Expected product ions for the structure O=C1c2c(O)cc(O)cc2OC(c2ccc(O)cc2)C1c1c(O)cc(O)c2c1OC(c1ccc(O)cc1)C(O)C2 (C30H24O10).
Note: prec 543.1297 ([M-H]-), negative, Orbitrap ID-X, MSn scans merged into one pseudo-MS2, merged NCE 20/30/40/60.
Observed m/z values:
Big peaks	41.0031, 57.0344, 65.0031, 125.0243, 417.0958
Mid-size peaks	63.0239, 83.0138, 107.0138, 151.0037
Small peaks	190.0265, 283.0597, 373.1060
